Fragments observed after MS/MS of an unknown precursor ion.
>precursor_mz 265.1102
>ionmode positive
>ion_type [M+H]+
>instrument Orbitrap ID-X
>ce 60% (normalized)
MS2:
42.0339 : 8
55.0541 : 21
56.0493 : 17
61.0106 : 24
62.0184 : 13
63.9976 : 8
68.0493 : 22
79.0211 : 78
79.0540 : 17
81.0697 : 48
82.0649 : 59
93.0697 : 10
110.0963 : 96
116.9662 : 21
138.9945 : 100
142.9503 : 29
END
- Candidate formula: C14H17ClN2O
- Is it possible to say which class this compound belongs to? Benzoic acids and derivatives
- What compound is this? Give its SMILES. O=C(NC1CN2CCC1CC2)c1ccc(Cl)cc1
